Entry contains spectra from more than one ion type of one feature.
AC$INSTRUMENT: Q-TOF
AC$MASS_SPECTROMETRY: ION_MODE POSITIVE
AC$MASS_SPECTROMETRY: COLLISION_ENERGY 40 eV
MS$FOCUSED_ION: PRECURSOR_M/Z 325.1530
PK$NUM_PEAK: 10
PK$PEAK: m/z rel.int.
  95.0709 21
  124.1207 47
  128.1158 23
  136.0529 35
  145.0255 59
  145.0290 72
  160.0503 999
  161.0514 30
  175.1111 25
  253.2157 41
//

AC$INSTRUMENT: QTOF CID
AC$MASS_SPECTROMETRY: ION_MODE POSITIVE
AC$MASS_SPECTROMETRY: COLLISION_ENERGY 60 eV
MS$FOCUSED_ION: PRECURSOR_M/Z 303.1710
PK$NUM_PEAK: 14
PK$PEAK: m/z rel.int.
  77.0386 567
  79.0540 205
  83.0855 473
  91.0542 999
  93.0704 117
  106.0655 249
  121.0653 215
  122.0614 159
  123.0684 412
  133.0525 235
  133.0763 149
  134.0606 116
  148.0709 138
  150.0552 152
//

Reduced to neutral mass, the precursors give 302.1638 from 325.1530 as [M+Na]+, 302.1637 from 303.1710 as [M+H]+.
Q: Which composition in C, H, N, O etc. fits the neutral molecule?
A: C17H22N2O3
Q: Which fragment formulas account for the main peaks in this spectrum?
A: from the [M+Na]+ precursor, 160.0503 C8H9NaO2+; 145.0255 C7H6NaO2+; 136.0529 C8H8O2+
Q: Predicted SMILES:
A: COc1cc(C)ccc1OCc1noc(C2CCCCC2)n1
Q: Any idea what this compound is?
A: 5-cyclohexyl-3-[(2-methoxy-4-methylphenoxy)methyl]-1,2,4-oxadiazole
